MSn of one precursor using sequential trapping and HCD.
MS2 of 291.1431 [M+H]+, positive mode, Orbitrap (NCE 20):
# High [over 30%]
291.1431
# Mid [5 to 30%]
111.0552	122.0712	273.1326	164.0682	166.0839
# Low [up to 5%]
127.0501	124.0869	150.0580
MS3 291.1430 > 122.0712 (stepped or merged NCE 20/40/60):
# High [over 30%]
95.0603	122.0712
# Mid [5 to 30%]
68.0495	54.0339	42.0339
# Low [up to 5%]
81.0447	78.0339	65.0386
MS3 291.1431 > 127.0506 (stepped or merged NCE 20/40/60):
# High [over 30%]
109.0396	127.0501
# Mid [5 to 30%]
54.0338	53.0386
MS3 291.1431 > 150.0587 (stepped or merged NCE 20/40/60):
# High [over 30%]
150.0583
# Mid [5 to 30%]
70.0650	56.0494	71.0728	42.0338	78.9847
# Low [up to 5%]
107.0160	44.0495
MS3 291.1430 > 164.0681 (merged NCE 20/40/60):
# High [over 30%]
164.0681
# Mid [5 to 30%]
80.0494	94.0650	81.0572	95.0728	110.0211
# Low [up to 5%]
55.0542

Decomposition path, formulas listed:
C12H18F3N4O+ -(C6H10F3NO)-> C6H8N3+
C12H18F3N4O+ -(C5H9N3O)-> C7H9F3N+
Determine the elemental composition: C12H17F3N4O
Putative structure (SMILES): C(=O)(NCC1CCN(CC(F)(F)F)C1)c1cc(C)[nH]n1
